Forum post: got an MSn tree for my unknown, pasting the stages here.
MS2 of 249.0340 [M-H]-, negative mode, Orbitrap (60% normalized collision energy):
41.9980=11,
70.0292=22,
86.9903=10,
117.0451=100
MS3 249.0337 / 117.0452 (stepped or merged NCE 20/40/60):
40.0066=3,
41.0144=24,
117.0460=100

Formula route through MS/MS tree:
C11H9N2O3S-, minus C4H4O3S gives C7H5N2-
Question: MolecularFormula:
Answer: C11H10N2O3S
Question: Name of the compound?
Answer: 2-[4-oxo-2-(phenylimino)-1,3-thiazolidin-5-yl]acetic acid
Question: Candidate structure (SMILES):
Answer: O=C(O)CC1SC(Nc2ccccc2)=NC1=O
